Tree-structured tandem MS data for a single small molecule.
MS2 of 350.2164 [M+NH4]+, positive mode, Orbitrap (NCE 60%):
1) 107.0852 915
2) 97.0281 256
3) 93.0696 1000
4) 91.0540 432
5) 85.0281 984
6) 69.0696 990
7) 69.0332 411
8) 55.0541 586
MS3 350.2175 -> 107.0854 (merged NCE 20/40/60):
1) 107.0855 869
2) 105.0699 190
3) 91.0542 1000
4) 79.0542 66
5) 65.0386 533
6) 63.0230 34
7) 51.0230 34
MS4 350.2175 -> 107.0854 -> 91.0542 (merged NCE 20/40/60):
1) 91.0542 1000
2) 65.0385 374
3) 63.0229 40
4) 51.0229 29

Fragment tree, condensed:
C16H32NO7+ -(C8H21NO7)-> C8H11+ -(CH4)-> C7H7+
Formula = C16H28O7
Np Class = Terpenoids > Monoterpenoids > Acyclic monoterpenoids
Smiles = O1C(CO)C(O)C(O)C(O)C1OCC=C(C)C(O)CC=C(C)C
Name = Rosiridin
